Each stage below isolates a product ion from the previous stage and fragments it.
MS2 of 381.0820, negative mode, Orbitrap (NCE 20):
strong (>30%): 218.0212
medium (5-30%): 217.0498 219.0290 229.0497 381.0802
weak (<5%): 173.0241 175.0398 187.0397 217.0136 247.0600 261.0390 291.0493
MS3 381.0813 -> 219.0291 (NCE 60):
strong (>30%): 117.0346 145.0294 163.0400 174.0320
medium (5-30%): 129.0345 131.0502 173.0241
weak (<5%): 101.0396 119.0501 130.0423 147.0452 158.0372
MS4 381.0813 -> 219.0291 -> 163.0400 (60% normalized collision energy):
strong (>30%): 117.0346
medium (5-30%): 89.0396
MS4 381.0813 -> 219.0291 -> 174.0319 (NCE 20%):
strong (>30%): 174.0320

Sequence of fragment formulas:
C17H17O10- -(C6H10O5)-> C11H7O5- -(C2O2)-> C9H7O3-
C17H17O10- -(C6H10O5)-> C11H7O5- -(CHO2)-> C10H6O3-
- Ion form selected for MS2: [M-H]-
- Neutral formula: C17H18O10
- Top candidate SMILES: O=C(O)c1cc(O)c2cccc(O)c2c1OC1OC(CO)C(O)C(O)C1O
